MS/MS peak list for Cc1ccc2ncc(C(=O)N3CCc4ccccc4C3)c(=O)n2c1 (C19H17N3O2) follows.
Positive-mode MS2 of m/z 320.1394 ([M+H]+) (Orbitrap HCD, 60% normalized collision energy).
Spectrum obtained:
110.0599 100
132.0806 47 C9H10N+
161.0708 44 C9H9N2O+
119.0602 36 C7H7N2+
137.0708 29
187.0503 12 C10H7N2O2+
133.0758 8 C8H9N2+
189.0658 5 C10H9N2O2+
105.0697 2 C8H9+
92.0494 2
